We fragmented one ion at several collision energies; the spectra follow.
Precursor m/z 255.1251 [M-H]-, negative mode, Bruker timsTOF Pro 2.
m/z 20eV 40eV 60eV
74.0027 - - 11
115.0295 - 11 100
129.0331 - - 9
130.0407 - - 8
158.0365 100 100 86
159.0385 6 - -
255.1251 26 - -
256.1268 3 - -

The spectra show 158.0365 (C8H4N3O-) as the strongest signal at low energy, with 115.0295 (C7H3N2-) taking its place at high energy.
1. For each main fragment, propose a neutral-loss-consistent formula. 158.0365 C8H4N3O-; 115.0295 C7H3N2-; 74.0027 C5N-
2. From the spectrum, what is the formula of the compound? C14H16N4O
3. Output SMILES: CCC(C#N)(CC)C(=O)Nc1cc2cc[nH]c2cn1
